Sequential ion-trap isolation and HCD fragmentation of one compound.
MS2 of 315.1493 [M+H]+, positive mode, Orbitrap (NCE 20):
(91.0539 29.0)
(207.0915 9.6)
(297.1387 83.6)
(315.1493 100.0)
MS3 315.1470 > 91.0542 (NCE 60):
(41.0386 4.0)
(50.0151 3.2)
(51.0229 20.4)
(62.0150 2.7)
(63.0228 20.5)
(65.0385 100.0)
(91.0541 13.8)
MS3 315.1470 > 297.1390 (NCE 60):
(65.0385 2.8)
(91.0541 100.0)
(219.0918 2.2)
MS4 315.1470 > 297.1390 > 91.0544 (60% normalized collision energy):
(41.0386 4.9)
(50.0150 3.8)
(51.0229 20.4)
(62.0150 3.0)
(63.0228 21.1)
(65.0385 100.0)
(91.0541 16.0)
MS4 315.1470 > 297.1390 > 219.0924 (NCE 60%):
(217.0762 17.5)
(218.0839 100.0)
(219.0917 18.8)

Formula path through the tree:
C21H19N2O+ -(C14H12N2O)-> C7H7+
C21H19N2O+ -(H2O)-> C21H17N2+ -(C14H10N2)-> C7H7+
C21H19N2O+ -(H2O)-> C21H17N2+ -(C6H6)-> C15H11N2+
Formula: C21H18N2O
Smiles: OC(c1ccccc1)c1nc2ccccc2n1Cc1ccccc1
